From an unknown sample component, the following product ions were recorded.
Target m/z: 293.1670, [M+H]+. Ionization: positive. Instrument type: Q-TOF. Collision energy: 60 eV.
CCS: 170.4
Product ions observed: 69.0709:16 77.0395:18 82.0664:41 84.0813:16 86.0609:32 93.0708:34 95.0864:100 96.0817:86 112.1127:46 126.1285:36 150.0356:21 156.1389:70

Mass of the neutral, [M+H]+ basis: 293.1670 - 1.0073 = 292.1597 Da
Candidates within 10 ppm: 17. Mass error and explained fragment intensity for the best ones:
C16H21FN2O2 +3.5 ppm, 100%
C16H24N2OS -4.1 ppm, 96%
C19H20N2O +7.4 ppm, 100%
Equal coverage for C16H21FN2O2 and C19H20N2O in the MS/MS; the formula we report is C16H21FN2O2 (+3.5 ppm, RDBE 7).
Peak-by-peak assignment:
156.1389 C9H18NO+, loss of C7H4FNO
150.0356 C8H5FNO+, loss of C8H17NO
126.1285 C8H16N+, loss of C8H6FNO2
112.1127 C7H14N+, loss of C9H8FNO2
96.0817 C6H10N+, loss of C10H12FNO2
95.0864 C7H11+, loss of C9H11FN2O2
82.0664 C5H8N+, loss of C11H14FNO2
Which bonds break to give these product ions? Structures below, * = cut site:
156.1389 *CN1CCC(CO)(CCC)C1
150.0356 *Cc1nc2ccc(F)cc2o1
112.1127 *N1CCC(*)(CCC)C1
All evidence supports C16H21FN2O2 with the connectivity CCCC1(CO)CCN(Cc2nc3ccc(F)cc3o2)C1.
